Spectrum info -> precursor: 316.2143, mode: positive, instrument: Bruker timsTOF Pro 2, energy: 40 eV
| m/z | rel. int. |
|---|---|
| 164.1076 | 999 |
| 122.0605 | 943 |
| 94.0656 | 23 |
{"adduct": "[M+H]+", "formula": "C17H25N5O", "smiles": "Cc1cc(C(=O)NCCc2nncn2C2CC2)c(C)n1C(C)C", "name": "N-[2-(4-cyclopropyl-4H-1,2,4-triazol-3-yl)ethyl]-2,5-dimethyl-1-(propan-2-yl)-1H-pyrrole-3-carboxamide"}
